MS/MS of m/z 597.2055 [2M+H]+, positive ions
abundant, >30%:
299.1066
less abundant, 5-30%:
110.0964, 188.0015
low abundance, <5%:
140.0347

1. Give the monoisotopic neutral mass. 298.0987
2. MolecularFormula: C13H18N2O4S
3. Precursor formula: C26H37N4O8S2+
4. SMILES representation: Cn1cc(S(=O)(=O)N2CC3CCCC3C2)cc1C(=O)O
5. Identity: 1-methyl-4-{octahydrocyclopenta[c]pyrrole-2-sulfonyl}-1H-pyrrole-2-carboxylic acid
6. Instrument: Bruker timsTOF Pro 2
7. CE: 20/40/60 eV combined
8. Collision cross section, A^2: 232.5
